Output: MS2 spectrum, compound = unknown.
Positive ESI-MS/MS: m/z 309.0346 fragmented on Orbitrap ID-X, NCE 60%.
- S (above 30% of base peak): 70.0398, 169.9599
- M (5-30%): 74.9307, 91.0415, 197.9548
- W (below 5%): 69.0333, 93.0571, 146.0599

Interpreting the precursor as [M+H]+ gives M = 309.0346 - 1.0073, i.e. 308.0273 Da.
The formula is C12H13BrN4O (+0.2 ppm, RDBE 8).
Proposed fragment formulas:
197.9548 C7H5BrNO+, loss of C5H9N3
169.9599 C6H5BrN+, loss of C6H9N3O
93.0571 C6H7N+, loss of C6H7BrN3O
91.0415 C6H5N+, loss of C6H9BrN3O
70.0398 C2H4N3+, loss of C10H10BrNO
69.0333 C4H5O+, loss of C8H9BrN4
Bond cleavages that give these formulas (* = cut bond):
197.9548 *C(=O)Nc1ccc(Br)cc1
169.9599 *Nc1ccc(Br)cc1
93.0571 *Nc1ccc(*)cc1
91.0415 *Nc1ccc(*)cc1
Match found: C12H13BrN4O / c1cc(Br)ccc1NC(=O)CC(C)n1cncn1
